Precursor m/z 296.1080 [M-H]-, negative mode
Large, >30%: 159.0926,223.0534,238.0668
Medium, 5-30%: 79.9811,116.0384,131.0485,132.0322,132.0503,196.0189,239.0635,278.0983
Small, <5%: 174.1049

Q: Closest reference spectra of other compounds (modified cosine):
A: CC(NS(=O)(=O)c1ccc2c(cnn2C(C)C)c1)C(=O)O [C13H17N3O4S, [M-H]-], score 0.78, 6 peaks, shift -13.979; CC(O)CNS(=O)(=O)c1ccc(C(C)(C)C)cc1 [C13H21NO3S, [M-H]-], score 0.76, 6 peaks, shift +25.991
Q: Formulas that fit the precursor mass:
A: C13H17ClFN5 (-1.3 ppm), C13H19N3O3S (+1.9 ppm), C11H16FN7S (-6.4 ppm); 31 CHNOPSFCl formulas within 10 ppm
Q: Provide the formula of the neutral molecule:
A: C13H19N3O3S
Q: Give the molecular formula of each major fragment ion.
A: 238.0668 C10H12N3O2S-; 196.0189 C7H6N3O2S-; 159.0926 C10H11N2-
Q: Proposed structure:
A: CC(O)CNS(=O)(=O)c1ccc2c(cnn2C(C)C)c1
Q: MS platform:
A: Bruker timsTOF Pro 2
Q: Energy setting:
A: 40 eV
Q: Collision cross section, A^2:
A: 180.5
